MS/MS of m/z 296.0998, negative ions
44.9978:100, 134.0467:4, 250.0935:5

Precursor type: [M+HCOO]-
Candidate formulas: C8H15F2N5S (-0.1 ppm), C10H13N5O3 (-1.0 ppm), C5H13F4N5O2 (+4.2 ppm); 5 CHNOPSFCl formulas within 5 ppm
Best-fit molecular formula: C10H13N5O3
Formula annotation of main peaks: 250.0935 C10H12N5O3-, 134.0467 C5H4N5-
Q: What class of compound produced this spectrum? Purine nucleosides / Purine 3-deoxyribonucleosides
Natural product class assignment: Carbohydrates / Nucleosides
Moieties: alcohol, imidazole, pyrimidine
Connectivity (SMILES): Nc1ncnc2c1ncn2C1OC(CO)CC1O
Name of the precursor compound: Cordycepin
Instrument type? Orbitrap ID-X
Energy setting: stepped or merged NCE 15/20/60
